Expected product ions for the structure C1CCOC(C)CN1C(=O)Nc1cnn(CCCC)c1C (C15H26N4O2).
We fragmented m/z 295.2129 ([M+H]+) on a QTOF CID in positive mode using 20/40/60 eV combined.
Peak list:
strong (>30%): 180.114 [C9H14N3O+] 295.213 [C15H27N4O2+] 124.051 [C5H6N3O+]
medium (5-30%): 116.108 [C6H14NO+]
weak (<5%): 81.046 [C4H5N2+]
